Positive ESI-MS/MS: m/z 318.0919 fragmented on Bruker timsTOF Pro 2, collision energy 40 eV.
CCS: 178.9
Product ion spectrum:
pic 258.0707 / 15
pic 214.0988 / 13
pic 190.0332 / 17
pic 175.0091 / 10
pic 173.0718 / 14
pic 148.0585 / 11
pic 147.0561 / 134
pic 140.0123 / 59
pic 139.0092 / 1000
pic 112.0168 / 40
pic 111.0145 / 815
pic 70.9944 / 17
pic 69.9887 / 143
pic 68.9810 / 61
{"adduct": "[M+H]+", "formula": "C15H15N3O3S", "smiles": "COCc1nc(C)c(-c2nc(-c3ccc(OC)cc3)no2)s1", "name": "5-[2-(methoxymethyl)-4-methyl-1,3-thiazol-5-yl]-3-(4-methoxyphenyl)-1,2,4-oxadiazole"}
